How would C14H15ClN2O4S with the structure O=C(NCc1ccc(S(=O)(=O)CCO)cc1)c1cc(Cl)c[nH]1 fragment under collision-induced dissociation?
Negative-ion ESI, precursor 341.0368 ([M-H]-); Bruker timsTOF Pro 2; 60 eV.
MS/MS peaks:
(76.0313,2); (78.9855,3); (98.9878,15); (99.9961,100); (102.0351,13); (104.0509,7); (108.9959,3); (118.0297,3); (120.0448,3); (124.9921,3); (125.0157,2); (126.9838,3); (131.0374,4); (139.9942,6); (155.0176,7); (165.9968,9); (168.0125,6); (169.0203,3); (232.0413,31)
Ion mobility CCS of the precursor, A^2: 178.9
